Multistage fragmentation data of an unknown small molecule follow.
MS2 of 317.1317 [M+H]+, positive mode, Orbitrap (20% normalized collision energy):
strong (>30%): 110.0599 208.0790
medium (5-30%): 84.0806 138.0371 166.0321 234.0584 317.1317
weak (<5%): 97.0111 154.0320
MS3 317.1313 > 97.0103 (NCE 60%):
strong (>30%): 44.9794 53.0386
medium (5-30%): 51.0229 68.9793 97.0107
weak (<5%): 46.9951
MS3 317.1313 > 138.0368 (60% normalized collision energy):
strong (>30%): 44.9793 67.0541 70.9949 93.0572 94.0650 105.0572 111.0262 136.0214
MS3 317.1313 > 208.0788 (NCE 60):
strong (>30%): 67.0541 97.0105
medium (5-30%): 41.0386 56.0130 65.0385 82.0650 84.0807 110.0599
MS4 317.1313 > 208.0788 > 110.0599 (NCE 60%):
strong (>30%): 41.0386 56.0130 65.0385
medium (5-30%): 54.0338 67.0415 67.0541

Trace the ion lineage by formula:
C17H21N2O2S+ -(C12H16N2O2)-> C5H5S+
C17H21N2O2S+ -(C10H13NO2)-> C7H8NS+
C17H21N2O2S+ -(C6H7NO)-> C11H14NOS+ -(C5H6S)-> C6H8NO+
formula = C17H20N2O2S
smiles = Cc1cccc(OC2CCN(C(=O)Cc3cccs3)CC2)n1
